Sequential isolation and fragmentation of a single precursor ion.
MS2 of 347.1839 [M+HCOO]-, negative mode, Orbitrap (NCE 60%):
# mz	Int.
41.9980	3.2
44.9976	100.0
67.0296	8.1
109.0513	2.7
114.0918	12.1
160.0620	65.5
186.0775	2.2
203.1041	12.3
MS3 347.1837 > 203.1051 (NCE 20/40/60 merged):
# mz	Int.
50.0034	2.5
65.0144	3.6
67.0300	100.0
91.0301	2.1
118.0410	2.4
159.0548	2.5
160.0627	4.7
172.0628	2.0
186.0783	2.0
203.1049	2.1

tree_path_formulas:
C16H23N6O3- -(C7H12O3)-> C9H11N6-
formula: C15H22N6O
smiles: CCC(CC)C(=O)NCCNc1ccc(-n2cccn2)nn1
